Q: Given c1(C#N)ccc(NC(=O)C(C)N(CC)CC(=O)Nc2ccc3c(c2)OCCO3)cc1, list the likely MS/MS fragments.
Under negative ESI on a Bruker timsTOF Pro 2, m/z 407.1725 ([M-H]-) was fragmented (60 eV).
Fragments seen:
Intense, > 30 %:
117.0462
Moderate, 5–30 %:
122.0250	171.0565
Faint, ≤ 5 %:
149.0120	156.0319
CCS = 204.8
